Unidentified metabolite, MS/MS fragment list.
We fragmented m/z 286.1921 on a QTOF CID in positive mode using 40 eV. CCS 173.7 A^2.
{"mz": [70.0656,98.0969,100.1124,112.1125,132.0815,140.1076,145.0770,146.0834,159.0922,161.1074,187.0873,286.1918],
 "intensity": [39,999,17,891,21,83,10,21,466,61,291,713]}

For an [M+H]+ ion, the uncharged species has mass 286.1921 - 1.0073 = 285.1848 Da.
Q: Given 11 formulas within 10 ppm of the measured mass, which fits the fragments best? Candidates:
C17H23N3O +2.5 ppm, 100%
C7H21F2N9O +3.9 ppm, 96%
C12H23F4N3 +7.1 ppm, 77%
C10H20FN9 +7.9 ppm, 71%
Record: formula C17H23N3O; mass accuracy +2.5 ppm; RDBE 8; chosen by fragment support.
Proposed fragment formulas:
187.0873 C11H11N2O+, loss of C6H13N
159.0922 C10H11N2+, loss of C7H13NO
140.1076 C8H14NO+, loss of C9H10N2
112.1125 C7H14N+, loss of C10H10N2O
98.0969 C6H12N+, loss of C11H12N2O
Fragment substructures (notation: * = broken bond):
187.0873 *C(=O)Cn1cnc2cc(C)c(C)cc21
159.0922 *Cn1cnc2cc(C)c(C)cc21
140.1076 *CC(=O)N1CCC(C)CC1
98.0969 *N1CCC(C)CC1
The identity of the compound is n1cn(CC(=O)N2CCC(C)CC2)c2cc(C)c(C)cc12, formula C17H23N3O.
